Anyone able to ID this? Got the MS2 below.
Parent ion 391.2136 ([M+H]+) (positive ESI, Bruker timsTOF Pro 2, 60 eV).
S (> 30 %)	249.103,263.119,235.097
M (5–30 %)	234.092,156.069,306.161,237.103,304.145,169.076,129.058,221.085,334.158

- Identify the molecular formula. C23H26N4O2
- Inferred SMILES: C(=O)(CN(C)C)N1CCN(c2ccnc3ccc(Oc4ccccc4)cc23)CC1
